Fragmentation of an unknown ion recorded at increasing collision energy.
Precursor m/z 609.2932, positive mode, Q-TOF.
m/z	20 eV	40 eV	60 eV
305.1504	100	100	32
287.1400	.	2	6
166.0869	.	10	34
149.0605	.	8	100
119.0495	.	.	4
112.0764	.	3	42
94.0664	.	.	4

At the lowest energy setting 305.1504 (C16H21N2O4+) is the base peak; at the highest, 149.0605 (C9H9O2+) is.
Question: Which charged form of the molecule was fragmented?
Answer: [2M+H]+
Question: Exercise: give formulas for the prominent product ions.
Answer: 305.1504 C16H21N2O4+, 166.0869 C9H12NO2+, 149.0605 C9H9O2+, 112.0764 C6H10NO+
Question: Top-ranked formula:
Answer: C16H20N2O4
Question: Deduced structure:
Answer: N1C(=O)CCCCC1C(=O)NCCc1ccc2c(c1)OCO2
